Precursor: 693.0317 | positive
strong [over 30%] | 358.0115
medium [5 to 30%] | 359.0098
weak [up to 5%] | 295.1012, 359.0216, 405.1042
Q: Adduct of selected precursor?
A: [2M+Na]+
Q: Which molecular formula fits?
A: C11H11F2N3O3S2
Q: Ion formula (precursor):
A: C22H22F4N6NaO6S4+
Q: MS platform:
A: Bruker timsTOF Pro 2
Q: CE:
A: 40 eV
Q: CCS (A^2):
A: 243.1
